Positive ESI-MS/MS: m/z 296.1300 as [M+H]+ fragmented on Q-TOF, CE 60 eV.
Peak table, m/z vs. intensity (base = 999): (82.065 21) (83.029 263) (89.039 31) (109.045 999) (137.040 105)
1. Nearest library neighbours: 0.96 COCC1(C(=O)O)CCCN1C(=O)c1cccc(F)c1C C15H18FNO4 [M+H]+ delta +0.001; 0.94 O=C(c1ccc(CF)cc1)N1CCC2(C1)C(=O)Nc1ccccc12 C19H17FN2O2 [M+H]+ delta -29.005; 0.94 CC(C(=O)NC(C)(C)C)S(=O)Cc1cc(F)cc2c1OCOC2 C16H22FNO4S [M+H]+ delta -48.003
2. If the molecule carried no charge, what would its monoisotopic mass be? 295.1220
3. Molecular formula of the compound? C15H18FNO4
4. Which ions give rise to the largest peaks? 137.040 C8H6FO+, 109.045 C7H6F+, 89.039 C7H5+
5. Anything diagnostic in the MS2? 109.045 = fluorobenzyl
6. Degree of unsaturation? 7
7. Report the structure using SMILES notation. COCC1(C(=O)O)CCCN1C(=O)c1cc(F)ccc1C
